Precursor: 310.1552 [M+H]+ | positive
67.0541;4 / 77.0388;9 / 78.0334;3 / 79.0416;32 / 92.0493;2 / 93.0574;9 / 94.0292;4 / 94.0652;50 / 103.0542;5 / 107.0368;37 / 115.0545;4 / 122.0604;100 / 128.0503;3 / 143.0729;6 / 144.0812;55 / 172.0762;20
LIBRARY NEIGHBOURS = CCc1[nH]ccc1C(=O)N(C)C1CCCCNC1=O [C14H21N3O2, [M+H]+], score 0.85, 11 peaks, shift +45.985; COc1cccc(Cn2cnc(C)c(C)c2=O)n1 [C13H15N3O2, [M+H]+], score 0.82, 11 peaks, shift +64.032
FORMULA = C18H19N3O2
FRAGMENTS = 172.0762 C11H10NO+; 144.0812 C10H10N+; 122.0604 C7H8NO+; 107.0368 C6H5NO+; 94.0652 C6H8N+; 93.0574 C6H7N+; 79.0416 C5H5N+; 77.0388 C6H5+
SMILES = CCc1[nH]ccc1C(=O)NCc1cc2ccccc2n(C)c1=O
INSTRUMENT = Bruker timsTOF Pro 2
COLLISION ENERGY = 60 eV
CCS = 174.4
